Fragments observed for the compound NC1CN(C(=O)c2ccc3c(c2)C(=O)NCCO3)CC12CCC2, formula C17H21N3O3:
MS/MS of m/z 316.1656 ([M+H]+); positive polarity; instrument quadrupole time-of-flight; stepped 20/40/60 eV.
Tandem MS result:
strong (>30%): 147.0085 [C8H3O3+] 190.0513 [C10H8NO3+] 316.1666 [C17H22N3O3+]
medium (5-30%): 299.1403 [C17H19N2O3+]
weak (<5%): 79.0183 91.0184 [C6H3O+] 119.0141 [C7H3O2+] 162.0563 [C9H8NO2+]
Collision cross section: 178.1
